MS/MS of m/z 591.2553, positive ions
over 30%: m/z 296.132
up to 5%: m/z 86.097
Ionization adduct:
[2M+H]+
Monoisotopic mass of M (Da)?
295.1242
Suggest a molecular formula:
C15H21NO3S
Key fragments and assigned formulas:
296.132 C15H22NO3S+; 86.097 C5H12N+
Candidate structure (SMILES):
CCS(=O)(=O)c1cccc(CC(=O)N2CCCCC2)c1
Instrument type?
Bruker timsTOF Pro 2
Collision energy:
40 eV
Collision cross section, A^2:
228.3
